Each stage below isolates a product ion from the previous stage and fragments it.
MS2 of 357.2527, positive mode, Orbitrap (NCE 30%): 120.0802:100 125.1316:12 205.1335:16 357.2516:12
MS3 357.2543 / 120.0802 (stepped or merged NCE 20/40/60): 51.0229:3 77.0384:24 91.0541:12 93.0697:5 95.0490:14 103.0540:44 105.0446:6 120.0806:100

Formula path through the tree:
C22H33N2O2+, minus C14H23NO2 gives C8H10N+
Adduct: [M+H-H2O]+
Formula: C22H34N2O3
Smiles: CC(CO)NC(=O)C(Cc1ccccc1)NC(=O)C1CCC(C(C)C)CC1
